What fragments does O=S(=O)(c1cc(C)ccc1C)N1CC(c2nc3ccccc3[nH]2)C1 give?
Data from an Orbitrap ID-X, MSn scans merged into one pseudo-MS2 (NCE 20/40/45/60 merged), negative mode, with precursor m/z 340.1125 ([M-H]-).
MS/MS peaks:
big peaks: 143.0614 184.0436. mid-size peaks: 61.9705 63.9624 78.9733 79.9811 105.0710 117.0460 120.0819 131.0615 169.0327 340.1121.
